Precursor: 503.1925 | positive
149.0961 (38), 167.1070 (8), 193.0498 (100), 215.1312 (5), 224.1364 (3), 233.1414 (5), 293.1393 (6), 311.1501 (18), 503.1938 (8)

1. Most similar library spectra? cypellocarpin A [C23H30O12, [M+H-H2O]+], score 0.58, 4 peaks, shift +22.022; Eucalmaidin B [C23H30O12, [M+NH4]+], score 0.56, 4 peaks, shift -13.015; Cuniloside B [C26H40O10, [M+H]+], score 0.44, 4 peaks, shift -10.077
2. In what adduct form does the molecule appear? [M+H-H2O]+
3. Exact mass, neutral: 520.1945
4. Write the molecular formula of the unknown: C26H32O11
5. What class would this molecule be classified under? Lipids and lipid-like molecules / Saccharolipids
6. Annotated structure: Cc1cc(=O)c2c(O)cc(OC3OC(COC(=O)C4=CCC(C(C)(C)O)CC4)C(O)C(O)C3O)cc2o1
7. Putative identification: cypellocarpin C
8. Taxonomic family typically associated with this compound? Myrtaceae
9. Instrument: Orbitrap ID-X
10. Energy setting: NCE 15%
